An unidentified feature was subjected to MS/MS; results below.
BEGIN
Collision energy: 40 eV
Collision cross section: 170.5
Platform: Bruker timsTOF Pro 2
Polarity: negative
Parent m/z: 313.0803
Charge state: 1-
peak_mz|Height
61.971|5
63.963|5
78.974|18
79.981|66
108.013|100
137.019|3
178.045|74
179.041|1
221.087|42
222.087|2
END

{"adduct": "[M-H]-", "formula": "C12H18N4O2S2", "groups": "aniline nitrogen, sulfonamide, thiophene, pyrimidine", "smiles": "CCS(=O)(=O)NCCNc1nc(C)nc2scc(C)c12"}
